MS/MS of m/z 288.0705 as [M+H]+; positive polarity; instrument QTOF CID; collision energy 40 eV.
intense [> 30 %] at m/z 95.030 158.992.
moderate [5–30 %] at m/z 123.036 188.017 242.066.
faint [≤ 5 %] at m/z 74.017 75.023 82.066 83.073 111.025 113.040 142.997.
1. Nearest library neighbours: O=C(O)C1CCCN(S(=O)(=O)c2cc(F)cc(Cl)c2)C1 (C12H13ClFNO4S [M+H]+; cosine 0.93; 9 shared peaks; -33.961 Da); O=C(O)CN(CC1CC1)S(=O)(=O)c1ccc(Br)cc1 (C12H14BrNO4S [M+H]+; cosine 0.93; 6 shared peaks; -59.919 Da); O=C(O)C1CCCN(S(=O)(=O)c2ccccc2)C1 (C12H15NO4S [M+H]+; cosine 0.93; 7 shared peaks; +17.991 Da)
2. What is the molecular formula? C12H14FNO4S
3. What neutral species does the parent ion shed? CH2O2 (formic acid (or H2O + CO)) to 242.066
4. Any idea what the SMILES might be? O=C(O)C1CCCN(S(=O)(=O)c2ccc(F)cc2)C1
